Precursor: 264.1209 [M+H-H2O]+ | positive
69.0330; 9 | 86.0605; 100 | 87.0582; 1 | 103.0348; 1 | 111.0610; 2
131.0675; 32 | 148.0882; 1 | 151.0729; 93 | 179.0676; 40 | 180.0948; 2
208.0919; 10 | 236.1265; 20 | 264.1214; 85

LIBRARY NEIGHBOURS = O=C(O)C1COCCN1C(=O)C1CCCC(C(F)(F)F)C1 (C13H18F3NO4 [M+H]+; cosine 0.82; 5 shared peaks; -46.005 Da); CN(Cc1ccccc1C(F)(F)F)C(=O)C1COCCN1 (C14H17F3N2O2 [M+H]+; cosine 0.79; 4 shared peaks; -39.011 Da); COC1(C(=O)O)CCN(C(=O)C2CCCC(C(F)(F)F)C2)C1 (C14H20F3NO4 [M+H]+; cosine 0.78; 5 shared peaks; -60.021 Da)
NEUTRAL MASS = 281.1239
CANDIDATE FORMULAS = C12H18F3NO3 (+1.1 ppm), C8H17F2N7S (+2.7 ppm), C10H15F4N5 (-7.7 ppm), C11H24NO3PS (+9.7 ppm); 18 CHNOPSFCl formulas within 10 ppm
FORMULA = C12H18F3NO3
FRAGMENTS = 236.1265 C11H17F3NO+; 179.0676 C8H10F3O+; 151.0729 C7H10F3+; 131.0675 C7H9F2+; 86.0605 C4H8NO+; 69.0330 C4H5O+
SMILES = C1CCC(C(F)(F)F)C(C(=O)NCC(C)C(=O)O)C1
INSTRUMENT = Bruker timsTOF Pro 2
COLLISION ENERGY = 20 eV
CCS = 151.4
